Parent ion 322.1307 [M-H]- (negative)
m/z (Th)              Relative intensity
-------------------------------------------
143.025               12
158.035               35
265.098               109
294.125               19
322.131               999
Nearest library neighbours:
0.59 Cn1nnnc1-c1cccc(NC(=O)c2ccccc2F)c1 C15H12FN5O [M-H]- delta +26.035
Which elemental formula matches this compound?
C17H17N5O2
Structural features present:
amide; methoxy; benzene ring
Identify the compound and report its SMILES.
COC(C(=O)Nc1cccc(-c2nnnn2C)c1)c1ccccc1
Identified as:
2-methoxy-N-[3-(1-methyl-1H-1,2,3,4-tetrazol-5-yl)phenyl]-2-phenylacetamide
Instrument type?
Orbitrap ID-X
CE:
stepped or merged NCE 20/30/60
